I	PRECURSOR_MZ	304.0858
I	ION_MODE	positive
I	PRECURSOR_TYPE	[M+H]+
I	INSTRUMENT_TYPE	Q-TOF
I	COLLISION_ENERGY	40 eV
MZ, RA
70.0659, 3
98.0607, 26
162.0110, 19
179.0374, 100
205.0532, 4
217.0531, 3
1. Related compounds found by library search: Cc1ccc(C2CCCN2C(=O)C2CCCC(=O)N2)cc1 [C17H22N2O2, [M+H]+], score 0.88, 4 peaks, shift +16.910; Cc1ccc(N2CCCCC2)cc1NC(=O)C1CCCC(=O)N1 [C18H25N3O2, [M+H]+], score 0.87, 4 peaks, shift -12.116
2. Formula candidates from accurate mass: C11H15FN3O4P (+0.3 ppm), C15H14ClN3O2 (+3.5 ppm), C9H13N5O7 (-9.8 ppm); 48 CHNOPSFCl formulas within 10 ppm
3. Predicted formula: C15H14ClN3O2
4. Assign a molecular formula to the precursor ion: C15H15ClN3O2+
5. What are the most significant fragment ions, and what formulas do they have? 205.0532 C11H10ClN2+, 179.0374 C9H8ClN2+, 162.0110 C9H5ClN+, 98.0607 C5H8NO+
6. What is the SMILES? O=C1CCCC(C(=O)Nc2ccc3ccc(Cl)cc3n2)N1
